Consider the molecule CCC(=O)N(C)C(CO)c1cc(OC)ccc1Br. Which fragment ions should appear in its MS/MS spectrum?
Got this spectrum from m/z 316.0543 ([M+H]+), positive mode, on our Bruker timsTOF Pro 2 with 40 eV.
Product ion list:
88.076	39
107.050	10
121.065	42
122.073	100
150.068	22
162.092	9
163.099	7
242.018	18
Ion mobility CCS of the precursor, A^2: 234.9
